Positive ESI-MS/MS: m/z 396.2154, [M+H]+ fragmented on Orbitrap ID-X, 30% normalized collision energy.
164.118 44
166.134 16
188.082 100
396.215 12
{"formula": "C20H25N7O2", "fragments": "188.082 C10H10N3O+, 166.134 C9H16N3+, 164.118 C9H14N3+", "smiles": "Cc1cc(N2CCCC(NC(=O)c3cnc4c(cnn4C(C)C)c3)C2=O)n(C)n1"}
